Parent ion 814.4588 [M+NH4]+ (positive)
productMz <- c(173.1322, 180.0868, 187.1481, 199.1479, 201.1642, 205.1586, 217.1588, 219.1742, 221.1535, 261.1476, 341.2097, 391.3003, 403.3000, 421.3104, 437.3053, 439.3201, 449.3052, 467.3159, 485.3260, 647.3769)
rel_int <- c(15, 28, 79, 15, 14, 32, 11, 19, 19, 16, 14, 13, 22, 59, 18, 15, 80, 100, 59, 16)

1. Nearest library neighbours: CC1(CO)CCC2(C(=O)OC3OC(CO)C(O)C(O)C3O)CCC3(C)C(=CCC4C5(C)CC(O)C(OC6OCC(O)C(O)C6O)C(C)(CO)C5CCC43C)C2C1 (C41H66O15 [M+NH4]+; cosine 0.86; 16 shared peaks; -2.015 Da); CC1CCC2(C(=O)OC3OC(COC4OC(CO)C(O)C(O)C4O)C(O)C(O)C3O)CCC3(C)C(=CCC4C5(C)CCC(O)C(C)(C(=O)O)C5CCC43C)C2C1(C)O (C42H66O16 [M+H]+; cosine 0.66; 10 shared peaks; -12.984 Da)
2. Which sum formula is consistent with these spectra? C41H64O15
3. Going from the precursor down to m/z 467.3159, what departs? C11H25NO11
4. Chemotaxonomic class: Prenol lipids / Terpene glycosides
5. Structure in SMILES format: CC1(C=O)CCC2(C(=O)OC3OC(CO)C(O)C(O)C3O)CCC3(C)C(=CCC4C5(C)CC(O)C(OC6OCC(O)C(O)C6O)C(C)(CO)C5CCC43C)C2C1
6. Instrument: Orbitrap ID-X
7. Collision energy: NCE 20%
